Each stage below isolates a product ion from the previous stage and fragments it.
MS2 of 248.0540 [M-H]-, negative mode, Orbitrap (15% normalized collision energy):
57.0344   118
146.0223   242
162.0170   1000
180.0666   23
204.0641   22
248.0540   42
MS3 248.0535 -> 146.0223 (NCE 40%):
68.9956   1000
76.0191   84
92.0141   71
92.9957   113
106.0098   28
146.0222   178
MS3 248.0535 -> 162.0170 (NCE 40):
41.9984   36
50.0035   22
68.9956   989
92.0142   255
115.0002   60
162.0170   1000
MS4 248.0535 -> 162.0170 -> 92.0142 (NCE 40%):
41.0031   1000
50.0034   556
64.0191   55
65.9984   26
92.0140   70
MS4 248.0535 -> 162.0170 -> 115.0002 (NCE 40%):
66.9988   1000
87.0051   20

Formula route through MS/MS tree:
C10H9F3NO3- -(C4H6O3)-> C6H3F3N-
C10H9F3NO3- -(C4H6O2)-> C6H3F3NO- -(CHF3)-> C5H2NO-
C10H9F3NO3- -(C4H6O2)-> C6H3F3NO- -(CH2FN)-> C5HF2O-
Anyone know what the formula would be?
C10H10F3NO3
Compound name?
2-(propan-2-yloxy)-6-(trifluoromethyl)pyridine-3-carboxylic acid
Please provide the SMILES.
CC(C)Oc1nc(C(F)(F)F)ccc1C(=O)O
